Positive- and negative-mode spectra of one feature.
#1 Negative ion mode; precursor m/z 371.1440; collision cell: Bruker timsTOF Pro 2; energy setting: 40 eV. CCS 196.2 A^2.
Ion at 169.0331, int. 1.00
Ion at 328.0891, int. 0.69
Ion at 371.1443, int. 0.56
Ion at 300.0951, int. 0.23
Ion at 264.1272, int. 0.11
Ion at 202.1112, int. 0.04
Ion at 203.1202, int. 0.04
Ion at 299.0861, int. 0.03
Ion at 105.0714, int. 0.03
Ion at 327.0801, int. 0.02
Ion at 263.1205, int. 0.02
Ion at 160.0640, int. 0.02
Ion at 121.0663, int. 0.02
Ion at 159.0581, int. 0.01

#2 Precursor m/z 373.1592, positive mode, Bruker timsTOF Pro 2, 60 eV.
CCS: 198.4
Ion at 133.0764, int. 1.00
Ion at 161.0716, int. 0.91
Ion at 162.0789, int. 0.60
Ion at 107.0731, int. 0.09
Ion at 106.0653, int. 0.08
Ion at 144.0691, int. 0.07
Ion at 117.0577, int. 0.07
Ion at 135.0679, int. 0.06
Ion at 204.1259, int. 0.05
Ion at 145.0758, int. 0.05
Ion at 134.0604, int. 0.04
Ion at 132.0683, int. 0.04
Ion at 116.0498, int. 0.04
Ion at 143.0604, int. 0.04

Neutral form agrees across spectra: 372.1513 from 371.1440 as [M-H]-, 372.1519 from 373.1592 as [M+H]+.
Molecular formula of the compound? C20H24N2O3S. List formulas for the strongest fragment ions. from the [M-H]- precursor, 328.0891 C17H16N2O3S-; 300.0951 C16H16N2O2S-; 203.1202 C12H15N2O-; 202.1112 C12H14N2O-; 169.0331 C8H9O2S-. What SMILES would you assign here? c1cc(S(=O)(=O)Nc2ccc3c(c2)CCC(=O)N3CCC)cc(C)c1C.
